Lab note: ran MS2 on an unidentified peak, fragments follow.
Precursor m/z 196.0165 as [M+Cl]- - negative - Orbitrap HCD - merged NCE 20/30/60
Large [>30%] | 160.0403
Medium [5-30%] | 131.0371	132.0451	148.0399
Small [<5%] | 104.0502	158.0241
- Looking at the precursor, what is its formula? C9H7ClNO2-
- Loss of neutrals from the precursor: ClH (hydrogen chloride) to 160.0403
- Write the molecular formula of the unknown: C9H7NO2
- Compound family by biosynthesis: Alkaloids > Tryptophan alkaloids > Simple indole alkaloids
- Groups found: aldehyde; phenol; benzene ring; indole
- Compound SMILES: O=Cc1c[nH]c2cccc(O)c12
- Which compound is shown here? 4-hydroxy-1H-indole-3-carbaldehyde
